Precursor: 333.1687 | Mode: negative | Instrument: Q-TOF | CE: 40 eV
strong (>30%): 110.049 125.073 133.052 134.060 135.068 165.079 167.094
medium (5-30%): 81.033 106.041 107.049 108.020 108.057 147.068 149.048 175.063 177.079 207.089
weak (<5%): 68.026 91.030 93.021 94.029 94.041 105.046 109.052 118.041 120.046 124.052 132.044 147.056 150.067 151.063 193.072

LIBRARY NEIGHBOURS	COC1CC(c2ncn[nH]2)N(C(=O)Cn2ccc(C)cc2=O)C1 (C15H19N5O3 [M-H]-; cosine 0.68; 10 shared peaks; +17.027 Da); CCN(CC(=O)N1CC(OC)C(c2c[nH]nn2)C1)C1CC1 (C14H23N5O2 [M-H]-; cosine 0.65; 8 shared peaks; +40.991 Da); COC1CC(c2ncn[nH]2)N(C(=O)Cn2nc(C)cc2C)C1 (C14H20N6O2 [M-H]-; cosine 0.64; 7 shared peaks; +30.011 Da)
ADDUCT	[M-H]-
NEUTRAL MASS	334.1753
FORMULA	C15H22N6O3
GROUPS	amide, methoxy, pyrrolidine, pyrazole
SMILES	COC1CC(c2ncn[nH]2)N(C(=O)COc2c(C)nn(C)c2C)C1
